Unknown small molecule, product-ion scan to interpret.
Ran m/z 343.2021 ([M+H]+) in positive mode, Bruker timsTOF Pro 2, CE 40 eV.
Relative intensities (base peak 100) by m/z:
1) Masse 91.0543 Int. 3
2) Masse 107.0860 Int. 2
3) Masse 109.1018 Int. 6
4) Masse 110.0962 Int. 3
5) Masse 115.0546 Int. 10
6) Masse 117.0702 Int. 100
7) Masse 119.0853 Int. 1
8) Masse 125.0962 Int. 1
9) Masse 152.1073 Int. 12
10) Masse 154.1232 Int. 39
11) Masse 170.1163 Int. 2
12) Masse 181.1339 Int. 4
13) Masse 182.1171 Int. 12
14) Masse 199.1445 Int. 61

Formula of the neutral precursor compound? C20H26N2O3. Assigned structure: NC(=O)C1CCC(C2CCN(C(=O)C3Cc4ccccc4C3)CC2)O1.
